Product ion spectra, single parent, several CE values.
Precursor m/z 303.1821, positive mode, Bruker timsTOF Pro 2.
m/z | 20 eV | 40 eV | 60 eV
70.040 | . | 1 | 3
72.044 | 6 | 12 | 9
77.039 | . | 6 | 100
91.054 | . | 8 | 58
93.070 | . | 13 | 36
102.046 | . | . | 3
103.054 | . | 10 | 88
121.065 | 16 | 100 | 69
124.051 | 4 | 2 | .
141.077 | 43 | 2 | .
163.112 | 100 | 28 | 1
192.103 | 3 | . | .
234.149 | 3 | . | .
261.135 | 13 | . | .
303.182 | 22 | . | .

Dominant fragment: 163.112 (C11H15O+) at low energy, 77.039 (C6H5+) at high energy.
Adduct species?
[M+H]+
What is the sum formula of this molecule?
C16H22N4O2
Molecular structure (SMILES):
c1ccc(C(C)NC(=O)CCn2cncn2)cc1OC(C)C
